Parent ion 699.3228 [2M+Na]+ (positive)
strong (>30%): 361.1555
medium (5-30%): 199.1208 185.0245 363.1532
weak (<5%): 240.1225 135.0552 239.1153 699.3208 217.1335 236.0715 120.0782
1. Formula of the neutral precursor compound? C17H26N2O3S
2. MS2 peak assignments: 361.1555 C17H26N2NaO3S+; 199.1208 C11H16N2Na+; 185.0245 C6H10NaO3S+
3. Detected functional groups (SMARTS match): sulfone; pyridine
4. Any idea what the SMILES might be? CC(C)CS(=O)(=O)CC(=O)n1ccccc1=NC1CCCCC1
5. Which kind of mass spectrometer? Bruker timsTOF Pro 2
6. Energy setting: stepped 20/40/60 eV
7. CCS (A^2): 268.1
